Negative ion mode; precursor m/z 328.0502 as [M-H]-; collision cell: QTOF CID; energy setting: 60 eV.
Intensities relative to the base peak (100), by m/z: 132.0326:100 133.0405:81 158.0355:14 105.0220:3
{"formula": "C16H12ClN3O3", "smiles": "O=C(NCc1cccc(Cl)c1)c1ccc2[nH]c(=O)c(=O)[nH]c2c1"}
